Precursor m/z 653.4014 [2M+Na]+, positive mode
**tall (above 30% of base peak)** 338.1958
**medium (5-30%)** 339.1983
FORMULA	C17H25N5O
PRECURSOR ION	C34H50N10NaO2+
INSTRUMENT	Bruker timsTOF Pro 2
COLLISION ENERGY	60 eV
CCS	256.3
